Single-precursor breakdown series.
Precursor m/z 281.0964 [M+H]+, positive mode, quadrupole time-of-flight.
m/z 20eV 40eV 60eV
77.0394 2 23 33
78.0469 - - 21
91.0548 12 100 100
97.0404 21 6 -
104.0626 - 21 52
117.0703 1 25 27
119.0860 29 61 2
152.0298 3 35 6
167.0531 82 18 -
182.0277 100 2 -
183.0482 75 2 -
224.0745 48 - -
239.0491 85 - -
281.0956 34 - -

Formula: C13H16N2O3S
Smiles: Cc1nonc1CS(=O)(=O)c1ccc(C(C)C)cc1
